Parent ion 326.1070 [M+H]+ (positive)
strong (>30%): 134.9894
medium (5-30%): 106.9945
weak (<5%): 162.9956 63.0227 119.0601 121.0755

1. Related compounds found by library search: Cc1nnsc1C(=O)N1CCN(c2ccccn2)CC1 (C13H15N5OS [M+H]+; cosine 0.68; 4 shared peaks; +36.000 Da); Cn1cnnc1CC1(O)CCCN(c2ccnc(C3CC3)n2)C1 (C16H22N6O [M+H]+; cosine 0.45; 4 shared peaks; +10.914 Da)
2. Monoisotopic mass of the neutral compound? 325.0997
3. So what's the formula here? C16H15N5OS
4. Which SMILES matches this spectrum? O=C(c1ccc2snnc2c1)N1CCN(c2ccccn2)CC1
5. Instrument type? Orbitrap ID-X
6. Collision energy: 60% (normalized)
